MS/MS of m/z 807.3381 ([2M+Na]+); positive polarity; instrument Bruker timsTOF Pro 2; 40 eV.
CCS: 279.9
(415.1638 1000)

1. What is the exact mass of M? 392.1736
2. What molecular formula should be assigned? C23H24N2O4
3. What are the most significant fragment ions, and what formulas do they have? 415.1638 C23H24N2NaO4+
